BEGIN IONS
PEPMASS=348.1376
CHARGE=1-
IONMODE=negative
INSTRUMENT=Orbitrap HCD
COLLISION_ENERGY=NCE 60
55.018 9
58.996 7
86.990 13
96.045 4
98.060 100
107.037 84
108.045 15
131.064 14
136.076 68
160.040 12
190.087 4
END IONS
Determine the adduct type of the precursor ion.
[M-H]-
Exact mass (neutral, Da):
349.1460
Precursor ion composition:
C17H22N3O3S-
What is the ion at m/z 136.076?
C8H10NO-
Formula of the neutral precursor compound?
C17H23N3O3S
Moieties:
amide; lactam; thioether; benzene ring
What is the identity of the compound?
N-(3-ethoxyphenyl)-3-ethyl-2-(ethylimino)-4-oxo-1,3-thiazinane-6-carboxamide
Structure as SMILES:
CCN=C1SC(C(=O)Nc2cccc(OCC)c2)CC(=O)N1CC
